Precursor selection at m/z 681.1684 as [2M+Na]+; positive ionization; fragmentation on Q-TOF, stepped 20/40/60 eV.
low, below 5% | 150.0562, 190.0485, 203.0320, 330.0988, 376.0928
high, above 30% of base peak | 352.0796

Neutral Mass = 329.0899
Formula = C17H15NO6
Fragments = 352.0796 C17H15NNaO6+
Smiles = COc1ccc(NC(=O)Cc2ccc3c(c2)OCO3)c(C(=O)O)c1
